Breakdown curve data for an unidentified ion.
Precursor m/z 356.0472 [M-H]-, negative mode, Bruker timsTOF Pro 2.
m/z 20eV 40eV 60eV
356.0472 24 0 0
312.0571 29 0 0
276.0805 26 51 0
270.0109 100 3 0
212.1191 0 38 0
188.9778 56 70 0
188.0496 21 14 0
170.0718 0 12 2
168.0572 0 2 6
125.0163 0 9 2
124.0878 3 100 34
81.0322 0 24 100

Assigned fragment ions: 312.0571 C13H15ClN3O2S-; 276.0805 C13H14N3O2S-; 270.0109 C10H9ClN3O2S-; 188.9778 C7H6ClO2S-; 188.0496 C6H10N3O2S-; 124.0878 C6H10N3-. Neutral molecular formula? C14H16ClN3O4S. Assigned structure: Cc1c(Cl)cc(S(=O)(=O)Nc2ccn(C(C)C)n2)cc1C(=O)O.
